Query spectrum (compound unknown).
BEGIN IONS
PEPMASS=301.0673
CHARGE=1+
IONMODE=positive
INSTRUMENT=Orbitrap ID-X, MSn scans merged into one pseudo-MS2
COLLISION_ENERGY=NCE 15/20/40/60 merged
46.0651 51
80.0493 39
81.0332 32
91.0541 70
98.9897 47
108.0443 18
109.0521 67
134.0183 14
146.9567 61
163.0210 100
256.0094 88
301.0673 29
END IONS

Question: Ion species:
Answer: [M+H]+
Question: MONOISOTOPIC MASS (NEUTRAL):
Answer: 300.0602
Question: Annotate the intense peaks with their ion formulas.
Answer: 256.0094 C10H10NO3S2+, 146.9567 C4H3O2S2+, 109.0521 C6H7NO+, 108.0443 C6H6NO+, 81.0332 C5H5O+, 80.0493 C5H6N+, 46.0651 C2H8N+
Question: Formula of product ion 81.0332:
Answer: C5H5O+
Question: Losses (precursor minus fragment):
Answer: C2H7N (dimethylamine or ethylamine) to 256.0094
Question: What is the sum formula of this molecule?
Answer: C12H16N2O3S2
Question: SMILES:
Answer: CN(C)C(CNS(=O)(=O)c1cccs1)c1ccco1
